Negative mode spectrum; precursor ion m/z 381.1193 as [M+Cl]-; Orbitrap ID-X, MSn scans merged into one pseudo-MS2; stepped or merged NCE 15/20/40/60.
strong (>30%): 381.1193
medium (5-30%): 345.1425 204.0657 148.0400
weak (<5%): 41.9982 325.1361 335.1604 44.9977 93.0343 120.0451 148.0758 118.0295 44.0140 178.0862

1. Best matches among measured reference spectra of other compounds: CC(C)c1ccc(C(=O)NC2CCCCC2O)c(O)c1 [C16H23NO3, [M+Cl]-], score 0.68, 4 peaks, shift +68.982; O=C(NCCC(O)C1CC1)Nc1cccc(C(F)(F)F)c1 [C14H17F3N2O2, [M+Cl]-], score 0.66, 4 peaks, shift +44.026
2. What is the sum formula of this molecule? C16H21F3N2O3
3. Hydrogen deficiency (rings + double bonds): 6
4. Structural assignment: CC(C)C(NC(=O)NC1c2ccccc2OCC1CO)C(F)(F)F
